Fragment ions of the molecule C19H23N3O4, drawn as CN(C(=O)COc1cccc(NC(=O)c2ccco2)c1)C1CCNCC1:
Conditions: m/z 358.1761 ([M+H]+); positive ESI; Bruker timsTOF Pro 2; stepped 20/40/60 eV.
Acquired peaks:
s, > 30 %: 84.0812,358.1769. m, 5–30 %: 95.0132,148.0402,275.1031. w, ≤ 5 %: 96.0813,188.0710,204.0658,216.0662,327.1344.
